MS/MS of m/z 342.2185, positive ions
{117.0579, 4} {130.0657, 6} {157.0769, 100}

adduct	[M+H]+
neutral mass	341.2103
candidate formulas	C20H27N3O2 (+2.6 ppm), C15H33FNO4P (-5.6 ppm), C15H27F4N3O (+6.4 ppm), C17H31N3O2S (-7.3 ppm); 29 CHNOPSFCl formulas within 10 ppm
formula	C20H27N3O2
smiles	c1ccc(-n2ccc(CN(CC3CCCO3)CC3CCCO3)n2)cc1
instrument	Bruker timsTOF Pro 2
collision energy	40 eV
ccs	184.3
